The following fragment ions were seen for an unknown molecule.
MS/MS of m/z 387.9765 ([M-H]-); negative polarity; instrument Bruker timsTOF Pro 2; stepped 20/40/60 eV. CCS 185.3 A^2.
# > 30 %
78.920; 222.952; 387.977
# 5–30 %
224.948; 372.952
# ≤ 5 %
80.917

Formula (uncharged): C16H12BrN3O2S. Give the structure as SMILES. COc1ccc(-c2nsc(NC(=O)c3ccccc3Br)n2)cc1.
